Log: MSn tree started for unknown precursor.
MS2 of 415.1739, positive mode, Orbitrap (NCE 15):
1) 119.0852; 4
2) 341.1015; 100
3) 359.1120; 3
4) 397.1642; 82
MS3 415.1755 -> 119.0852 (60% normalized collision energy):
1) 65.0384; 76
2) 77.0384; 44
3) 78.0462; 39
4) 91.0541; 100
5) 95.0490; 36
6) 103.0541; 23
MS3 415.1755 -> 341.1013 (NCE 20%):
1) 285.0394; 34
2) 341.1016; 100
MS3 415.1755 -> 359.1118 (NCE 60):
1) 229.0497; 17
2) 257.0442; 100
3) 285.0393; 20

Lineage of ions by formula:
C23H27O7+ -(C4H10O)-> C19H17O6+
C23H27O7+ -(C4H8)-> C19H19O7+
Adduct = [M+H]+
Formula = C23H26O7
Smiles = CC(C)=CCc1c(O)cc2oc3cc(O)c(O)c(CCC(C)(C)O)c3c(=O)c2c1O
Name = Garcinone C
Main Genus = Garcinia
